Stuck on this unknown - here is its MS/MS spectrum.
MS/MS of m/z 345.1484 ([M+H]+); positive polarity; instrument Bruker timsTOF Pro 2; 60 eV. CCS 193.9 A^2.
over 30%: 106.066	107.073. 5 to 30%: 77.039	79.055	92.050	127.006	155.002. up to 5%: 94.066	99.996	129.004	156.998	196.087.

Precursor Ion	C18H22ClN4O+
Fragments	155.002 C6H4ClN2O+; 127.006 C5H4ClN2+; 107.073 C7H9N+; 106.066 C7H8N+; 94.066 C6H8N+; 92.050 C6H6N+; 77.039 C6H5+
Formula	C18H21ClN4O
Groups	amide, aniline nitrogen, pyridine, piperidine, aryl chloride
Smiles	Cc1ccc(CNc2ncc(C(=O)N3CCCCC3)cc2Cl)cn1
